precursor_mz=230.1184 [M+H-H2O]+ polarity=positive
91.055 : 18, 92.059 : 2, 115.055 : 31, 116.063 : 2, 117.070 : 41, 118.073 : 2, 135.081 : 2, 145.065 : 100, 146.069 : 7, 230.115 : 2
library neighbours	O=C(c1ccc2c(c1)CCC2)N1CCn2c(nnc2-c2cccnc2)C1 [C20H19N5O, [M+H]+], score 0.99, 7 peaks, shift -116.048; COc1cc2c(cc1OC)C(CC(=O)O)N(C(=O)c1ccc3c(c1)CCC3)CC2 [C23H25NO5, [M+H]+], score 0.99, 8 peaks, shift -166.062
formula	C14H17NO3
fragments	145.065 C10H9O+; 117.070 C9H9+; 115.055 C9H7+; 91.055 C7H7+
diagnostic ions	91.055 = benzyl/tropylium
groups	carboxylic acid, amide, benzene ring
smiles	CC(CNC(=O)c1cccc2c1CCC2)C(=O)O
instrument	Bruker timsTOF Pro 2
collision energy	stepped 20/40/60 eV
ccs	152.6
